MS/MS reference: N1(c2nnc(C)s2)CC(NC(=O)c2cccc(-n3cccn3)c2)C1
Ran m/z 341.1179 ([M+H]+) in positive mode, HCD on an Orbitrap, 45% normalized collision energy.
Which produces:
54.0336 57
95.0601 92
113.0165 62
116.0274 55
128.0274 61
143.0601 270
154.0430 423
170.0712 49
171.0552 999
196.0868 48
226.0977 49
341.1182 49
